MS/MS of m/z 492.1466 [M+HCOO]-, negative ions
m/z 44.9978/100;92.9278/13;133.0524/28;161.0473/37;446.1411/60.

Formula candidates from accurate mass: C23H27Cl2N3O2 (+0.8 ppm), C27H26FNS2 (-1.5 ppm), C21H25F4NO3S (-1.6 ppm), C18H29N3O6S2 (-3.1 ppm), C14H26FN3O12 (-3.7 ppm); 104 CHNOPSFCl formulas within 5 ppm
What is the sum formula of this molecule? C23H27Cl2N3O2
Deduce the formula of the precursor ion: C24H28Cl2N3O4-
Major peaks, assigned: 446.1411 C23H26Cl2N3O2-
What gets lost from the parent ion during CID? CH2O2 (formic acid from the adduct) to 446.1411
Translate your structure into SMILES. O=C1CCc2ccc(OCCCCN3CCN(c4cccc(Cl)c4Cl)CC3)cc2N1
Compound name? Aripiprazole
Which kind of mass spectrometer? Orbitrap ID-X
Which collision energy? stepped or merged NCE 15/20/60
